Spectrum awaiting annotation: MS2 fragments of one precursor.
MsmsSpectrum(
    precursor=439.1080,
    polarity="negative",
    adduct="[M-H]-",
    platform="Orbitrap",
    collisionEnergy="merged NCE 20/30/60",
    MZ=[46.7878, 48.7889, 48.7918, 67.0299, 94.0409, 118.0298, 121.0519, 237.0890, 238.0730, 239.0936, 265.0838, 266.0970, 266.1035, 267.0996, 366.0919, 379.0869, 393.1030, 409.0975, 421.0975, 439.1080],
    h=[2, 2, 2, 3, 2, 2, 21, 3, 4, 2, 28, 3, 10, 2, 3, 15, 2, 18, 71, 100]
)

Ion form [M-H]-; neutral M computed as 439.1080 + 1.0073 = 440.1153.
Considering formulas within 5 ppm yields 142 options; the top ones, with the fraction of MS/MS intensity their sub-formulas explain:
C21H20N4O5S -0.4 ppm, 97%
C23H17N6O2P +0.5 ppm, 97%
C21H18ClFN6O2 -2.5 ppm, 97%
While C21H18ClFN6O2 and C21H20N4O5S explain an equal share of the peaks, the assignment goes to C21H18ClFN6O2 (-2.5 ppm, RDBE 15).
Annotated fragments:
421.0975 C21H15ClFN6O-, loss of water (H2O)
409.0975 C20H15ClFN6O-, loss of formaldehyde (CH2O)
379.0869 C19H13ClFN6-, loss of C2H4O2
266.1035 C14H12N5O-, loss of C7H5ClFNO
265.0838 C13H9N6O-, loss of C8H8ClFO
238.0730 C12H8N5O-, loss of C9H9ClFNO
237.0890 C12H9N6-, loss of C9H8ClFO2
Identity: Ravoxertinib, C21H18ClFN6O2, structure Cn1nccc1Nc1nccc(-c2ccn(C(CO)c3ccc(Cl)c(F)c3)c(=O)c2)n1.
Because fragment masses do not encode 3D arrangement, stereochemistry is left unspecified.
